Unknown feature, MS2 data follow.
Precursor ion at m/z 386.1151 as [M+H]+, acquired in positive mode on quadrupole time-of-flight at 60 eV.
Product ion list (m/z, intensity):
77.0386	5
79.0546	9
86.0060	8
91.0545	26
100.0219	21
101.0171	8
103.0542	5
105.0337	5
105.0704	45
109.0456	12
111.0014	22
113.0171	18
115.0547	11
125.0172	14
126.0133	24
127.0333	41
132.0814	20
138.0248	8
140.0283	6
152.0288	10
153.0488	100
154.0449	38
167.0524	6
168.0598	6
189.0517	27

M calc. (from [M+H]+): 386.1151 - 1.0073 = 385.1078 Da
Taking C17H18F3N3O2S from the 140 candidates at 10 ppm (+1.7 ppm error, RDBE 9).
Breaking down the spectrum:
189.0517 C9H8F3O+, loss of C8H11N3OS
113.0171 C4H5N2S+, loss of C13H14F3NO2
111.0014 C4H3N2S+, loss of C13H16F3NO2
105.0704 C8H9+, loss of C9H10F3N3O2S
91.0545 C7H7+, loss of C10H12F3N3O2S; benzyl/tropylium
So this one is 2-phenyl-1-[4-(1,3-thiazol-2-yl)piperazin-1-yl]-2-(2,2,2-trifluoroethoxy)ethan-1-one, C17H18F3N3O2S, with SMILES O=C(C(OCC(F)(F)F)c1ccccc1)N1CCN(c2nccs2)CC1.
